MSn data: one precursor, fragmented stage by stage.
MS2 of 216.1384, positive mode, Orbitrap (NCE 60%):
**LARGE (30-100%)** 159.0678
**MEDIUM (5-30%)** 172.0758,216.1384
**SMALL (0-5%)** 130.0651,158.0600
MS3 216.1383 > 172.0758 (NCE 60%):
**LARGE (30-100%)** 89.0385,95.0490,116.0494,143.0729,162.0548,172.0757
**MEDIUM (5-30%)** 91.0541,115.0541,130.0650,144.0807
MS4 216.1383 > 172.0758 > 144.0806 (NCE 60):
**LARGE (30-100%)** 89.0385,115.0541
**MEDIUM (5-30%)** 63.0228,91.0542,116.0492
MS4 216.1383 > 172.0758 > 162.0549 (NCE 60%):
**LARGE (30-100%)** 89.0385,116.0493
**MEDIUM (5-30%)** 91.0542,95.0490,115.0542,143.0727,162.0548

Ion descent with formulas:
C14H18NO+ -(C3H8)-> C11H10NO+ -(CO)-> C10H10N+
Question: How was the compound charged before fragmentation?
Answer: [M+H]+
Question: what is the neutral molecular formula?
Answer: C14H17NO
Question: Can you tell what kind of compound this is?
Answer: Quinolines and derivatives
Question: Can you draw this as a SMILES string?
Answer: CCCCCc1cc(=O)c2ccccc2[nH]1
Question: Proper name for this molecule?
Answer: 2-Pentyl-1H-quinolin-4-one
